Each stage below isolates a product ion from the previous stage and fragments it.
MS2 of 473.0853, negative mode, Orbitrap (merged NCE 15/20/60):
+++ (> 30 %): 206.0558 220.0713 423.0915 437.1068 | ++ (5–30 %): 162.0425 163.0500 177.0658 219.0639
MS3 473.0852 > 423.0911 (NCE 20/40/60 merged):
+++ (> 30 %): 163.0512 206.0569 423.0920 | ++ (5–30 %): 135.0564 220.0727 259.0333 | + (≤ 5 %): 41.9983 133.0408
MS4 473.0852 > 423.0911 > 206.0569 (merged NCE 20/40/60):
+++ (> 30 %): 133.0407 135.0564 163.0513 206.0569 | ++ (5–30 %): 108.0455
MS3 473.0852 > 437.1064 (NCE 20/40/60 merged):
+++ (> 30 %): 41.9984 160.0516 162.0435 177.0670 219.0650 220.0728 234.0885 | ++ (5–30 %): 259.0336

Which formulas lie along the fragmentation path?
C19H17ClF3N4O5- -(CH3Cl)-> C18H14F3N4O5- -(C9H6F3NO2)-> C9H8N3O3-
C19H17ClF3N4O5- -(ClH)-> C19H16F3N4O5-
Adduct: [M+Cl]-
Formula: C19H17F3N4O5
Smiles: COc1c(C)cnc2c1c(=O)n(CC(=O)Nc1ccc(OC(F)(F)F)cc1)c(=O)n2C
